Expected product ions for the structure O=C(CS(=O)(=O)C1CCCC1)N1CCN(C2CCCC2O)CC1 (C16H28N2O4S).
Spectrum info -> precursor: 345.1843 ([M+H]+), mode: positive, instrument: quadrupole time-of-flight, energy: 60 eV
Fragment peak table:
strong (>30%): 87.092 96.081 153.139 171.150
medium (5-30%): 67.054 70.065 80.049 82.065 85.076 86.060 110.097 112.076 114.092 125.107 128.107 151.123
